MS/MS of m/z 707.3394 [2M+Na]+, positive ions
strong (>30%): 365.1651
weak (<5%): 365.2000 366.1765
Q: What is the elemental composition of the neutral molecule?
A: C20H23FN2O2
Q: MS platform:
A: Bruker timsTOF Pro 2
Q: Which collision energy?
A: 60 eV
Q: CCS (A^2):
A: 271.4
